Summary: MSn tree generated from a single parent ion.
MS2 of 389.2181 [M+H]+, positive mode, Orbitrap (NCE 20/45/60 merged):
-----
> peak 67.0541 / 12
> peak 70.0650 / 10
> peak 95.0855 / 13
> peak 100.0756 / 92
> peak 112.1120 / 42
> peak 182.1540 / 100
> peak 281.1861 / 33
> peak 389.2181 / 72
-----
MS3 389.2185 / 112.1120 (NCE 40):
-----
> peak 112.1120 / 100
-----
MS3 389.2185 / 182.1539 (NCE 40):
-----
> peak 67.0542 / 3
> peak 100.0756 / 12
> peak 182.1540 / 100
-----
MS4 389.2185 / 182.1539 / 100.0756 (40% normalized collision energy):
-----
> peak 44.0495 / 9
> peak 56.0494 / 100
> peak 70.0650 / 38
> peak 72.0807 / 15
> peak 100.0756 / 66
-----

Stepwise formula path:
C20H29N4O4+, minus C13H15N3O4 gives C7H14N+
C20H29N4O4+, minus C9H9N3O3 gives C11H20NO+, minus C6H10 gives C5H10NO+
FORMULA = C20H28N4O4
SMILES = O=C(CCc1nc(-c2ccco2)no1)N1CCC(CCN2CCOCC2)CC1
